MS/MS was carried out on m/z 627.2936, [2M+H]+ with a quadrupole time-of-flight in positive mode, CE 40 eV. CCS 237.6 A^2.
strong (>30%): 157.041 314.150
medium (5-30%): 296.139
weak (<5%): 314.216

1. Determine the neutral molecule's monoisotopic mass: 313.1426
2. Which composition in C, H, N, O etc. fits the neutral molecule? C17H19N3O3
3. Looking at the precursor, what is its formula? C34H39N6O6+
4. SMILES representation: O=C(O)CCC1CCCN(C(=O)c2ccc3nccnc3c2)C1
